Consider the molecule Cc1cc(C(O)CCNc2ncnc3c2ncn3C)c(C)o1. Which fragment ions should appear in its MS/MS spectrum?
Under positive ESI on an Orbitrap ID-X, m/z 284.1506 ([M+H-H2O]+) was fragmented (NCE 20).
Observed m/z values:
<pre>
107.085; 2 C8H11+
135.080; 100 C9H11O+
150.077; 26 C6H8N5+
162.077; 86 C7H8N5+
284.151; 51 C15H18N5O+
</pre>
